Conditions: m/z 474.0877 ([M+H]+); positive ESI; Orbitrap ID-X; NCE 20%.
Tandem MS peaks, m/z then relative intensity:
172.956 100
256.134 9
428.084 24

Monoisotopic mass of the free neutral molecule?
473.0797
Formula, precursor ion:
C24H22Cl2NO5+
Assignment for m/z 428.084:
C23H20Cl2NO3+
What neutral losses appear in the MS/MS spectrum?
CH2O2 (formic acid (or H2O + CO)) to 428.084
Which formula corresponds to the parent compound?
C24H21Cl2NO5
Number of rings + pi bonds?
14
Identify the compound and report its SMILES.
C(=O)(O)C(Cc1ccc(-c2c(OC)cccc2OC)cc1)NC(=O)c1c(Cl)cccc1Cl
